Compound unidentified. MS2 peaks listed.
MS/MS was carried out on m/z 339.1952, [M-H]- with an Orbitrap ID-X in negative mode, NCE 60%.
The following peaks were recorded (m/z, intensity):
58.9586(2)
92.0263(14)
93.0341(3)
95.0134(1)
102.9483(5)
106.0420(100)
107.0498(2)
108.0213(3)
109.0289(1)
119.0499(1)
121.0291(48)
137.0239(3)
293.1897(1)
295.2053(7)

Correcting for [M-H]-, the parent compound comes out at 339.1952 + 1.0073 = 340.2025 Da.
Neutral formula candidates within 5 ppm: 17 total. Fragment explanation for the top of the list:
C15H25FN6O2 +0.5 ppm, 91%
C16H29N4O2P -1.0 ppm, 95%
C22H28O3 -4.0 ppm, 97%
Result: C22H28O3 explains the most MS/MS signal at -4.0 ppm, RDBE 9.
Proposed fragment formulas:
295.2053 C21H27O-, loss of carbon dioxide (CO2)
121.0291 C7H5O2-, loss of C15H22O
108.0213 C6H4O2-, loss of C16H23O
106.0420 C7H6O-, loss of C15H21O2
92.0263 C6H4O-, loss of C16H23O2
Taken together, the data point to CCCCCCCc1ccc(CCc2cccc(O)c2C(=O)O)cc1 (C22H28O3).
